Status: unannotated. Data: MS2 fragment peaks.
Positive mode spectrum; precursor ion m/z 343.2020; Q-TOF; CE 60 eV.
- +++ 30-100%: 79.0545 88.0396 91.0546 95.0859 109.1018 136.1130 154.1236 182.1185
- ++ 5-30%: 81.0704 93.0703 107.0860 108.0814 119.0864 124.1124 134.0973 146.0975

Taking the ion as [M+H]+, the neutral mass is 343.2020 - 1.0073 = 342.1947 Da.
Entry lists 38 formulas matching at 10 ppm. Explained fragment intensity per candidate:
C20H26N2O3 +1.1 ppm, 100%
C17H27FN2O4 -2.2 ppm, 100%
C14H27N6O2P +4.1 ppm, 100%
C13H23FN8O2 +5.6 ppm, 100%
C17H30N2O3S -8.7 ppm, 100%
Tie-break: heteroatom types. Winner C20H26N2O3 (+1.1 ppm, RDBE 9); runner-up C17H27FN2O4 needs more element kinds.
Fragment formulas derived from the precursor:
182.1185 C10H16NO2+, loss of C10H11NO
154.1236 C9H16NO+, loss of C11H11NO2
136.1130 C9H14N+, loss of C11H13NO3
109.1018 C8H13+, loss of C12H14N2O3
95.0859 C7H11+, loss of C13H16N2O3
91.0546 C7H7+, loss of C13H20N2O3; benzyl/tropylium
88.0396 C3H6NO2+, loss of C17H21NO
81.0704 C6H9+, loss of C14H18N2O3
79.0545 C6H7+, loss of C14H20N2O3
Substructures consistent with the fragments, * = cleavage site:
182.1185 *CN1C(C(=O)O)CC2CCCCC21
154.1236 *C(=O)C1CC2CCCCC2N1*
136.1130 *CN1C(*)CC2CCCCC21
95.0859 *CC1CCCCC1*
Verdict: 1-[2-(2-methyl-2,3-dihydro-1H-indol-1-yl)-2-oxoethyl]-octahydro-1H-indole-2-carboxylic acid, formula C20H26N2O3, SMILES C12CCCCC1CC(C(=O)O)N2CC(=O)N1c2ccccc2CC1C.
Stereoisomers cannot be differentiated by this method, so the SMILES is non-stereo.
